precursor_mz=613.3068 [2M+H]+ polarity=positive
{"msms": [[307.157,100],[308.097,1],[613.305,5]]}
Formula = C15H19FN4O2
Instrument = Bruker timsTOF Pro 2
Collision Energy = 20 eV
Ccs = 235.2
